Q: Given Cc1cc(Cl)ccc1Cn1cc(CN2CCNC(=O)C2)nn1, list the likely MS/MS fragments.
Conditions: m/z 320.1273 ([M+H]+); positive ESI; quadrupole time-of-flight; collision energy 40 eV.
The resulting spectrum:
>30%: [139.031 [C8H8Cl+]]
5-30%: [103.055 [C8H7+], 157.089]
<5%: [152.027, 156.081, 191.050, 192.058]
Collision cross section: 181.0
